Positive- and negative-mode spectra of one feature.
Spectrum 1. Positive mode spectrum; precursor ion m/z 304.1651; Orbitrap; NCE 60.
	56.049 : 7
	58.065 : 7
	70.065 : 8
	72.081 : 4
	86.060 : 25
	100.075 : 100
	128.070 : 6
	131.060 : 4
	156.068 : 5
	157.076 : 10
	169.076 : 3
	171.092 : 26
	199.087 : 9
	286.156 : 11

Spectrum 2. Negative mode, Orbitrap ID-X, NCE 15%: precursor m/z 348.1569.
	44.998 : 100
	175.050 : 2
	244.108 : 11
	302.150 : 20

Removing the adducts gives 303.1578 from 304.1651 as [M+H]+; 303.1587 from 348.1569 as [M+HCOO]-.
{"formula": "C16H21N3O3", "fragments": "from the [M+HCOO]- precursor, 302.150 C16H20N3O3-, 244.108 C13H14N3O2-", "name": "2-[2-(1-hydroxypropyl)-1H-benzimidazol-1-yl]-1-(morpholin-4-yl)ethanone", "smiles": "CCC(O)c1nc2ccccc2n1CC(=O)N1CCOCC1"}
